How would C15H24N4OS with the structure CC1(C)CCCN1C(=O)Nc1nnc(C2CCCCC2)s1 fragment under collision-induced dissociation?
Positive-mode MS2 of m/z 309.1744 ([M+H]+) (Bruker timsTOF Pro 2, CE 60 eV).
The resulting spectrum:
major [over 30%]: m/z 83.086 84.081 127.992 210.070
moderate [5 to 30%]: m/z 75.001 81.070 102.012 184.091
Collision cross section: 180.2
